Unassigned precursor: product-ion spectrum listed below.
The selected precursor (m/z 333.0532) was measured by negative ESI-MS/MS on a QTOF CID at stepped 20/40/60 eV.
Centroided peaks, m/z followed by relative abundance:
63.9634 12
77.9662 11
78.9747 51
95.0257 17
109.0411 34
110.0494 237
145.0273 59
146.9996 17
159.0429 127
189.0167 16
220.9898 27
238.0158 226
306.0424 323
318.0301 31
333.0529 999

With [M-H]- as the ion type, we get M = 333.0532 + 1.0073 = 334.0605.
formula_candidates=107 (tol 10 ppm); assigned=C13H13F3N2O3S; error=+1.7 ppm; rdbe=7
Can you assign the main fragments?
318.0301 C12H9F3N2O3S-, loss of a methyl radical (CH3)
238.0158 C8H7F3NO2S-, loss of C5H5NO
159.0429 C8H6F3-, loss of C5H6N2O3S
145.0273 C7H4F3-, loss of C6H8N2O3S
109.0411 C5H5N2O-, loss of C8H7F3O2S
Pieces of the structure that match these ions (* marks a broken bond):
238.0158 *NS(=O)(=O)Cc1cccc(C(F)(F)F)c1
159.0429 *Cc1cccc(C(F)(F)F)c1
145.0273 *c1cccc(C(F)(F)F)c1
109.0411 *Nc1onc(C)c1C
Match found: C13H13F3N2O3S / FC(F)(F)c1cccc(CS(=O)(=O)Nc2onc(C)c2C)c1
